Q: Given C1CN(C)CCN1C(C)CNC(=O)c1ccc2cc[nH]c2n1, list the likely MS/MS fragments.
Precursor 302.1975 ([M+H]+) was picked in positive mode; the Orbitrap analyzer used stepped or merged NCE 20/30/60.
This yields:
117.0445	34
135.0549	999
144.0554	41
163.0501	356
202.0976	943
302.1977	429
